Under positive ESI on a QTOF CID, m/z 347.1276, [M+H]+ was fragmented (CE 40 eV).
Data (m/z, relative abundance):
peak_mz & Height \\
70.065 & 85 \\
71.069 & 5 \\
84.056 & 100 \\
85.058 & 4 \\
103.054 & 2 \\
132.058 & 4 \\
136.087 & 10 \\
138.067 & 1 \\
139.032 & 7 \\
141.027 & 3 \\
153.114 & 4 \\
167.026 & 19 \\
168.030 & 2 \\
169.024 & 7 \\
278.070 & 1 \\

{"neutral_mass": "346.1197", "precursor_ion": "C17H20ClN4O2+", "fragments": "167.026 C9H8ClO+, 84.056 C3H6N3+, 70.065 C4H8N+", "diagnostic_ions": "70.065 = pyrrolinium (proline/pyrrolidine immonium)", "formula": "C17H19ClN4O2", "rdbe": "10", "groups": "amide; benzene ring; pyrrolidine; aryl chloride", "smiles": "Cn1cnnc1C1CCCN1C(=O)C1COc2ccc(Cl)cc2C1", "name": "3-[1-(6-chloro-3,4-dihydro-2H-1-benzopyran-3-carbonyl)pyrrolidin-2-yl]-4-methyl-4H-1,2,4-triazole"}
